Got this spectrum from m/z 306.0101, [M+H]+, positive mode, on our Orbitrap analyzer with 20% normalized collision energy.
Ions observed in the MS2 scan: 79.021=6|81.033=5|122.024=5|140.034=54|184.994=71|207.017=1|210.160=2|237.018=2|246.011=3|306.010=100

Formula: C13H8ClN3O2S
Smiles: O=C(Nc1nc2c(Cl)cccc2s1)c1ccc[nH]c1=O
